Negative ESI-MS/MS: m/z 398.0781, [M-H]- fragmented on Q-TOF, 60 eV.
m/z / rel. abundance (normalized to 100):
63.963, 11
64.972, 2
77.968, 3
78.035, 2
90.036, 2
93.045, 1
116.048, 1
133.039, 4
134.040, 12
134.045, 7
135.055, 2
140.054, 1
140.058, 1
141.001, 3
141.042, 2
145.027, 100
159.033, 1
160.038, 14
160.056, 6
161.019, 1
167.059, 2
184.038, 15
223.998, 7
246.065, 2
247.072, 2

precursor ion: C17H15F3N3O3S-
formula: C17H16F3N3O3S
smiles: O=C(c1ccccn1)N1CCC(NS(=O)(=O)c2ccccc2C(F)(F)F)C1
